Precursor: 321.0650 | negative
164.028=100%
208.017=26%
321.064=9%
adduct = [M-H]-
formula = C15H15ClN2O4
smiles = Cn1c(C(=O)N2CCOCC2C(=O)O)c(Cl)c2ccccc21
name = 4-(3-chloro-1-methyl-1H-indole-2-carbonyl)morpholine-3-carboxylic acid
instrument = Bruker timsTOF Pro 2
collision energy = stepped 20/40/60 eV
ccs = 172.2
